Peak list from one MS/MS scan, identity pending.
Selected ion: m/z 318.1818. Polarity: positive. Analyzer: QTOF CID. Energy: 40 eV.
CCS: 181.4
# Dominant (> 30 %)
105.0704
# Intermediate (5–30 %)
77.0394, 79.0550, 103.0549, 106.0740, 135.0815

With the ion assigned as [M+H]+, the free molecule has mass 318.1818 - 1.0073 = 317.1745.
Of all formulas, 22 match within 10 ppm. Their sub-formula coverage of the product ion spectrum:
C10H23N9OS -0.3 ppm, 100%
C14H24FN3O4 -1.8 ppm, 100%
C17H23N3O3 +1.8 ppm, 100%
Equal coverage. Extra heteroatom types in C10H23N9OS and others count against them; C17H23N3O3 stands (+1.8 ppm, RDBE 8).
The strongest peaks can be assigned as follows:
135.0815 C9H11O+, loss of C8H13N3O2
105.0704 C8H9+, loss of C9H15N3O3
103.0549 C8H7+, loss of C9H17N3O3
79.0550 C6H7+, loss of C11H17N3O3
77.0394 C6H5+, loss of C11H19N3O3; phenyl
Likely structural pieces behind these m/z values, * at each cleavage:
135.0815 *Cc1cccc(COC)c1
105.0704 *Cc1cccc(C*)c1
103.0549 *Cc1cccc(C*)c1
79.0550 *c1cccc(*)c1
Output: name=(3R,4R)-1-{[3-(methoxymethyl)phenyl]methyl}-4-[(1-methyl-1H-pyrazol-4-yl)oxy]pyrrolidin-3-ol; formula=C17H23N3O3; smiles=COCc1cccc(CN2CC(O)C(Oc3cnn(C)c3)C2)c1
Note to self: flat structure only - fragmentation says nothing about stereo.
